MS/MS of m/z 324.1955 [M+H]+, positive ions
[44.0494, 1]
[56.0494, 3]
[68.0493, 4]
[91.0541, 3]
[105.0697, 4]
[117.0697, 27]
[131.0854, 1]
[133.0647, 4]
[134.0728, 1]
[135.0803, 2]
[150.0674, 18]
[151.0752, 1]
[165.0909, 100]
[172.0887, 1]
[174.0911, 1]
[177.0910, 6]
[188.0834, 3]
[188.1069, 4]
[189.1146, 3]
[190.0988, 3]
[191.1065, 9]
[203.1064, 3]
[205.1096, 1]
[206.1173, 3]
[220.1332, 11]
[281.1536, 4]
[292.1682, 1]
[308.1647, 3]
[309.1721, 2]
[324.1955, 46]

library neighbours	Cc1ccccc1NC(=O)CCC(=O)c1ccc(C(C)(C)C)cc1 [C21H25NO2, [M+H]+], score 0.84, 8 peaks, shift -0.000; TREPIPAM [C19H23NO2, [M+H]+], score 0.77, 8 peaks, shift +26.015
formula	C21H25NO2
fragments	281.1536 C19H21O2+; 220.1332 C13H18NO2+; 191.1065 C12H15O2+; 177.0910 C11H13O2+; 165.0909 C10H13O2+; 150.0674 C9H10O2+; 117.0697 C9H9+; 68.0493 C4H6N+
smiles	C1C(c2ccccc2)CCN2CCc3cc(OC)c(OC)cc3C12
instrument	Orbitrap ID-X
collision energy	NCE 45%
